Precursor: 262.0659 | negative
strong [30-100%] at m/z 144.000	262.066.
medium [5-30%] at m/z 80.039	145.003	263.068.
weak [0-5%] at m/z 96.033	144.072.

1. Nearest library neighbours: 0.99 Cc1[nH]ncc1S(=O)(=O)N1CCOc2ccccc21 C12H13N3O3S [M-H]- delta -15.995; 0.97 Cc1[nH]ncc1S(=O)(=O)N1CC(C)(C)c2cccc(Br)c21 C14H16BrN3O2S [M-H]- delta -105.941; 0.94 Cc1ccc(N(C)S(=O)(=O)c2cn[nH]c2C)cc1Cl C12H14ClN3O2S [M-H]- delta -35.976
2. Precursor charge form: [M-H]-
3. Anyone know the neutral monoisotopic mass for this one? 263.0728
4. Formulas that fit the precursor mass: C12H13N3O2S (+1.2 ppm), C9H17ClF3NS (+3.6 ppm), C12H10FN3O3 (+9.7 ppm); 29 CHNOPSFCl formulas within 10 ppm
5. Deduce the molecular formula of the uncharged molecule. C12H13N3O2S
6. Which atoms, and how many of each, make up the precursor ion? C12H12N3O2S-
7. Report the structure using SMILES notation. S(=O)(=O)(c1cn[nH]c1C)N1CCc2ccccc21
8. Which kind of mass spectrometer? Bruker timsTOF Pro 2
9. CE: 20 eV
10. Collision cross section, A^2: 155.0
